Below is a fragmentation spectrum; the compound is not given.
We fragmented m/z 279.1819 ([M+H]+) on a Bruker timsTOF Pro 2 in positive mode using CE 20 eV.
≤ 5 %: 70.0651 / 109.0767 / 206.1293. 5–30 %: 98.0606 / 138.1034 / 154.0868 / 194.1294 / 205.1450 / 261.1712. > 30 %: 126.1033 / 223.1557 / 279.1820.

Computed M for [M+H]+: 279.1819 - 1.0073 = 278.1746
Q: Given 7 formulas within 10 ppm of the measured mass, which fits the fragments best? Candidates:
C14H22N4O2 +1.2 ppm, 100%
C9H23ClN8 +4.3 ppm, 83%
C12H27N2O3P -4.7 ppm, 96%
Best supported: C14H22N4O2, mass error +1.2 ppm, RDBE 6.
Fragment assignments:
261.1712 C14H21N4O+, loss of water (H2O)
223.1557 C11H19N4O+, loss of C3H4O
205.1450 C11H17N4+, loss of C3H6O2 (methyl acetate or propionic acid)
154.0868 C8H12NO2+, loss of C6H11N3
138.1034 C7H12N3+, loss of C7H11NO2
126.1033 C6H12N3+, loss of C8H11NO2
98.0606 C5H8NO+, loss of C9H15N3O
The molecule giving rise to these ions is C(=O)(CC)N1CCC(C(=O)Nc2cn(C)nc2CC)C1 (C14H22N4O2).
